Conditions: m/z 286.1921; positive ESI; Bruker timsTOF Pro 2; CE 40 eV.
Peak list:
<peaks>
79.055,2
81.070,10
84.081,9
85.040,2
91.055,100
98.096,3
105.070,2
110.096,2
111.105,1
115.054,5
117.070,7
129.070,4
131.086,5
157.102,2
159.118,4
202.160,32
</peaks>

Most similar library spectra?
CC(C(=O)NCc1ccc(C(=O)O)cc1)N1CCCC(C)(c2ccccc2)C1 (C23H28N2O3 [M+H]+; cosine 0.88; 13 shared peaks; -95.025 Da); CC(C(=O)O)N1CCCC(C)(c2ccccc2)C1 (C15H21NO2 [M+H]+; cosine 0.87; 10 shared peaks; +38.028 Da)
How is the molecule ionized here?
[M+H]+
Which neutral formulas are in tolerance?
C17H23N3O (+2.5 ppm), C7H24FN9S (-3.9 ppm), C11H25F2N3O3 (-5.5 ppm); 11 CHNOPSFCl formulas within 10 ppm
Which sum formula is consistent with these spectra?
C17H23N3O
Please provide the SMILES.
Cc1nnc(CN(C)C2CCCC2Cc2ccccc2)o1
